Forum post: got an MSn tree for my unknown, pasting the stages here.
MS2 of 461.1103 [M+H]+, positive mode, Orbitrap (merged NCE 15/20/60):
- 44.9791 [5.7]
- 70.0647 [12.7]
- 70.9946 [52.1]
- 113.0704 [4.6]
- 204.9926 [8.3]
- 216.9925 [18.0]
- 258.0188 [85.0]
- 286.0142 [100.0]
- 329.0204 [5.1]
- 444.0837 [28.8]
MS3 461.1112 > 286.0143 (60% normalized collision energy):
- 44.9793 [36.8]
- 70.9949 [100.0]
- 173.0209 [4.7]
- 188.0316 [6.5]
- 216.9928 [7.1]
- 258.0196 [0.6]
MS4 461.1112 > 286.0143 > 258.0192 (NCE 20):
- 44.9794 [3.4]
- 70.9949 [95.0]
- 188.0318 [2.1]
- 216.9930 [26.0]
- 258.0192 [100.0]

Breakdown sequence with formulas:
C18H20F3N4O5S+ -(C6H13N3O3)-> C12H7F3NO2S+ -(CO)-> C11H7F3NOS+
1. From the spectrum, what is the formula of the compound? C18H19F3N4O5S
2. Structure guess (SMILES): O=C(N)NCCCC(NC(=O)c1sc(-c2ccc(OC(F)(F)F)cc2)nc1C)C(=O)O
